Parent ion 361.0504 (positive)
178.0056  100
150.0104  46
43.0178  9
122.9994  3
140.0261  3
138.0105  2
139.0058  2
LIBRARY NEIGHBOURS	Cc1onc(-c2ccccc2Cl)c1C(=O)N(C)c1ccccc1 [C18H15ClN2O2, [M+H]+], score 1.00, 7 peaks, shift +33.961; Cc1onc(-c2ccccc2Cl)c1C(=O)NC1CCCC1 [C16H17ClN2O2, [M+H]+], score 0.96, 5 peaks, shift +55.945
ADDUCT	[M+H]+
NEUTRAL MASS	360.0432
FORMULA	C18H14Cl2N2O2
FRAGMENTS	178.0056 C9H5ClNO+, 150.0104 C8H5ClN+, 122.9994 C7H4Cl+, 43.0178 C2H3O+
CLASS	Anilides
NAME	TGR5 Receptor Agonist
SMILES	Cc1onc(-c2ccccc2Cl)c1C(=O)N(C)c1ccc(Cl)cc1
INSTRUMENT	Orbitrap ID-X
COLLISION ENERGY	NCE 60
